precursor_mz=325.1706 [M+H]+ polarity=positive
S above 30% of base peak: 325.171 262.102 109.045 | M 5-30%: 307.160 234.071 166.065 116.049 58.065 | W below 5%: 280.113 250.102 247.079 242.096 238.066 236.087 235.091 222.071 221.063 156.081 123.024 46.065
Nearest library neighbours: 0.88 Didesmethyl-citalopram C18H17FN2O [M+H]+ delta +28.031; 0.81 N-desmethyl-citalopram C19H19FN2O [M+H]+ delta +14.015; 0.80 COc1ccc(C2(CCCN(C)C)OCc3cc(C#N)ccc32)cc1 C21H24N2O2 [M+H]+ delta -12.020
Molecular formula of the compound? C20H21FN2O
Give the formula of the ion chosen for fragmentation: C20H22FN2O+
Peak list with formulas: 262.102 C18H13FN+; 234.071 C16H9FN+; 116.049 C8H6N+; 109.045 C7H6F+; 58.065 C3H8N+
Diagnostic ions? 109.045 = fluorobenzyl, 58.065 = dimethyliminium
Which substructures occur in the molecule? tertiary amine, nitrile, benzene ring, aryl fluoride
Inferred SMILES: CN(C)CCCC1(c2ccc(F)cc2)OCc2cc(C#N)ccc21
Give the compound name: Escitalopram
Which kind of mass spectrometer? Orbitrap ID-X
Collision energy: 30% (normalized)
